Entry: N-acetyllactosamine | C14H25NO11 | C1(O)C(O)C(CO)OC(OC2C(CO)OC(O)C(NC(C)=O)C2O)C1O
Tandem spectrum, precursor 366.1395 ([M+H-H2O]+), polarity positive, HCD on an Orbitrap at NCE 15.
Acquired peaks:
138.055	55
168.065	100
176.989	53
194.999	81
204.086	29
366.138	37
